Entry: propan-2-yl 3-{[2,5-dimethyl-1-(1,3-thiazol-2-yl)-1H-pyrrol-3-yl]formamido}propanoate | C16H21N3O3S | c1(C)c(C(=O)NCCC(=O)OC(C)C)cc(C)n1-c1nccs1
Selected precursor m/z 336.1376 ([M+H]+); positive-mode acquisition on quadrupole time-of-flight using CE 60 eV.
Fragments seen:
[77.0390,15] C6H5+ / [92.0506,26] C6H6N+ / [104.0503,14] C7H6N+ / [111.0023,17] / [116.0501,17] / [117.0583,22] / [118.0654,14] / [125.0176,36] / [131.0617,21] C8H7N2+ / [132.0696,20] C8H8N2+
[133.0768,60] C8H9N2+ / [136.0223,47] / [137.0175,16] / [144.0689,24] C9H8N2+ / [150.0381,61] / [162.0256,25] C8H6N2S+ / [164.0176,22] / [176.0407,18] C9H8N2S+ / [177.0486,99] C9H9N2S+ / [205.0438,100] C10H9N2OS+
CCS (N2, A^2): 183.9
